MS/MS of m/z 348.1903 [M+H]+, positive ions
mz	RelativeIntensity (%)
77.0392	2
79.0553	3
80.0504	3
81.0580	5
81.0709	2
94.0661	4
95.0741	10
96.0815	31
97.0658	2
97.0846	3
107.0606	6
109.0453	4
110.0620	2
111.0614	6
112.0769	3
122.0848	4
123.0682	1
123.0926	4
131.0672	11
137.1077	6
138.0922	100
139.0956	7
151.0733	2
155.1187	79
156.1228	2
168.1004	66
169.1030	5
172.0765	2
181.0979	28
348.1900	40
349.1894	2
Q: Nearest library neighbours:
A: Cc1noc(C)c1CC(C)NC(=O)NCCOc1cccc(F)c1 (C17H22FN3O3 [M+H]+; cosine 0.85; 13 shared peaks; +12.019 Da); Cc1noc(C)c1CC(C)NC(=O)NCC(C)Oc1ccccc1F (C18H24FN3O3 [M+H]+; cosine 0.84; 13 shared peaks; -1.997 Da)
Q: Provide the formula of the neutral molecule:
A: C16H24F3N3O2
Q: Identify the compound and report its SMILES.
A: Cc1noc(C)c1CC(C)NC(=O)NC1CCC(C(F)(F)F)CC1
Q: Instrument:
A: Bruker timsTOF Pro 2
Q: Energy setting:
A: 20/40/60 eV combined
Q: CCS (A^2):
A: 201.4
